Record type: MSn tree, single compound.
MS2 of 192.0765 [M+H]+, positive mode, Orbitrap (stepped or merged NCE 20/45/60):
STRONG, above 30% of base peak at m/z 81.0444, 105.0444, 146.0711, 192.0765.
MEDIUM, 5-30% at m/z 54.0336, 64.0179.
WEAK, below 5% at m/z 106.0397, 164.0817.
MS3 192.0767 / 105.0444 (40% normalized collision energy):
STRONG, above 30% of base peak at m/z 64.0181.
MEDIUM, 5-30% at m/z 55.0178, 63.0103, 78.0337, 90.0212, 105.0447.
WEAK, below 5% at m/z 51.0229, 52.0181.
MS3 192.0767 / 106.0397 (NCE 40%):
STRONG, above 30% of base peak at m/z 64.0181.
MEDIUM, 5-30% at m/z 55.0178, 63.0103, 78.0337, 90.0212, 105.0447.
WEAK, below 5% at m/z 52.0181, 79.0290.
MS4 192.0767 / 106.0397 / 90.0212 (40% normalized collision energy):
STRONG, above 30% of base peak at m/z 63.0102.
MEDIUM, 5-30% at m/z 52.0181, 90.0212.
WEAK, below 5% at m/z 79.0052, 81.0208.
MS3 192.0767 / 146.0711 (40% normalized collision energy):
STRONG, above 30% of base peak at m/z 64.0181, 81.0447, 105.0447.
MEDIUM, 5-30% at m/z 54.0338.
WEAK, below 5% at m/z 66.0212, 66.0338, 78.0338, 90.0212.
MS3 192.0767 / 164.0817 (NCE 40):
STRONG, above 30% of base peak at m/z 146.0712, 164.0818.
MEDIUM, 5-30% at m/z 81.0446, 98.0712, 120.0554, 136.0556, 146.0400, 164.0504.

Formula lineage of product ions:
C9H10N3O2+, minus CH2O2 gives C8H8N3+
C9H10N3O2+, minus CO gives C8H10N3O+
Q: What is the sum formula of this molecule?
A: C9H9N3O2
Q: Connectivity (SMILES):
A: Cc1cc(C(=O)O)n2nc(C)cc2n1
